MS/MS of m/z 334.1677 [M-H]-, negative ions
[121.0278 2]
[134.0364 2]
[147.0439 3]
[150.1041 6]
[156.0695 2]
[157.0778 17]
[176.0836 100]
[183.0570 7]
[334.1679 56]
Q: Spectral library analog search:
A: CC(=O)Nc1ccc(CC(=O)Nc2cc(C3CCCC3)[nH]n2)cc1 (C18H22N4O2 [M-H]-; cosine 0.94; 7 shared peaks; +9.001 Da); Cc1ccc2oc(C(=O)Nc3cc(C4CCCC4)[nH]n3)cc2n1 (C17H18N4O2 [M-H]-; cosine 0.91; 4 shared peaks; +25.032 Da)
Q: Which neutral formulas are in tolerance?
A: C19H21N5O (+1.1 ppm), C14H21F4N5 (+5.0 ppm), C13H25F4NO4 (+9.0 ppm), C11H22FN7O4 (+9.7 ppm); 29 CHNOPSFCl formulas within 10 ppm
Q: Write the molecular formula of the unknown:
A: C19H21N5O
Q: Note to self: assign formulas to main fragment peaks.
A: 183.0570 C11H7N2O-; 176.0836 C9H10N3O-; 157.0778 C10H9N2-
Q: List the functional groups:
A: amide; benzene ring; pyrazole
Q: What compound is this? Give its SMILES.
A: O=C(Cc1ccc(-n2cccn2)cc1)Nc1cc(C2CCCC2)[nH]n1
Q: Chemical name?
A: N-(5-cyclopentyl-1H-pyrazol-3-yl)-2-[4-(1H-pyrazol-1-yl)phenyl]acetamide
Q: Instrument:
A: Bruker timsTOF Pro 2
Q: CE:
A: 20/40/60 eV combined
Q: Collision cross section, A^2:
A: 195.9
